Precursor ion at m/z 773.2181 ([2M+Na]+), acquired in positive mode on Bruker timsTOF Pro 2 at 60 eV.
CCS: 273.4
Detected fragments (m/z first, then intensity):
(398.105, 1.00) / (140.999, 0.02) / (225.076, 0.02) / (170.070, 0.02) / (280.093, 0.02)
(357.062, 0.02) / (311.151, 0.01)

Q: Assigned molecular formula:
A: C19H21NO5S
Q: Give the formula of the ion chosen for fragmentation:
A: C38H42N2NaO10S2+
Q: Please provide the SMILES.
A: C=CCOc1ccc(C(=O)N(Cc2ccco2)C2CCS(=O)(=O)C2)cc1
